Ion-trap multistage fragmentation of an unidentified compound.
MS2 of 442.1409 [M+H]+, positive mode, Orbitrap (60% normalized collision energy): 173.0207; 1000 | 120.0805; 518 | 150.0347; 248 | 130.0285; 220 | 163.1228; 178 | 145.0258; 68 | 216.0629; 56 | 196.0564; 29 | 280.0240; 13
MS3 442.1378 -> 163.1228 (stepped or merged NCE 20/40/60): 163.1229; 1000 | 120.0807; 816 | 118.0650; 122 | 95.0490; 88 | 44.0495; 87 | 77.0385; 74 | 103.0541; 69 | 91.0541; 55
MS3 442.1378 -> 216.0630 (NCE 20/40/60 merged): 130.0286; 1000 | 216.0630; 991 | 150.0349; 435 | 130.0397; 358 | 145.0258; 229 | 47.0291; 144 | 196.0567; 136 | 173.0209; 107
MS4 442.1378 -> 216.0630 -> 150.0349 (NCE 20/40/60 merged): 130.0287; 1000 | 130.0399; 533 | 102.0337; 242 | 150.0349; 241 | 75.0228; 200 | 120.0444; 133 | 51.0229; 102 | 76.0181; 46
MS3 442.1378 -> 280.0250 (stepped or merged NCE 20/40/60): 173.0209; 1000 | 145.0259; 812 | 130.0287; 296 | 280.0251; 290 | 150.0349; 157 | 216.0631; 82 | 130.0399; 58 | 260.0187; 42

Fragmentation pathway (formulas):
C20H23F3N3O3S+ -(C10H8F3NO3S)-> C10H15N2+
C20H23F3N3O3S+ -(C10H14N2O2S)-> C10H9F3NO+ -(C2H4F2)-> C8H5FNO+
C20H23F3N3O3S+ -(C10H14N2)-> C10H9F3NO3S+
formula: C20H22F3N3O3S
smiles: c1cccc(C(=O)NCCS(=O)(=O)N2CCN(c3ccccc3)CC2)c1C(F)(F)F
